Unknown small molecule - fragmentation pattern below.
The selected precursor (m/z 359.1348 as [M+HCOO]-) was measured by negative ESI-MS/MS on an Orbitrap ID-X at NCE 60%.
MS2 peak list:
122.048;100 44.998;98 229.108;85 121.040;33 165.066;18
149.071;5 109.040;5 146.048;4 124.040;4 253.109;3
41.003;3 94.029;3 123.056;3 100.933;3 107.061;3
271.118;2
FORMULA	C16H18N4O3
SMILES	CC(=O)Nc1ccc(Oc2ccc(NC(C)=O)c(N)c2)cc1N
